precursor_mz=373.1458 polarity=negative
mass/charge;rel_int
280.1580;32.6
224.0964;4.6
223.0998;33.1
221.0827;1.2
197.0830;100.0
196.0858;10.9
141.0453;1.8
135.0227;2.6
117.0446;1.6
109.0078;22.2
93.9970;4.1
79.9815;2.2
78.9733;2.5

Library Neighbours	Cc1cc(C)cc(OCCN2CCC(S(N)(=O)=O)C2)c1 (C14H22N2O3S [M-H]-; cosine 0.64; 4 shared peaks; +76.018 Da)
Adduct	[M-H]-
Candidate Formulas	C17H22N6O2S (+1.6 ppm), C14H26ClF3N4S (+3.2 ppm), C15H28ClFO7 (+6.2 ppm); 103 CHNOPSFCl formulas within 10 ppm
Formula	C17H22N6O2S
Name	methyl[(1-{2-methylpyrazolo[1,5-a]quinazolin-5-yl}piperidin-4-yl)sulfamoyl]amine
Smiles	CNS(=O)(=O)NC1CCN(c2nc3cc(C)nn3c3ccccc23)CC1
Instrument	Bruker timsTOF Pro 2
Collision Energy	40 eV
Ccs	198.0
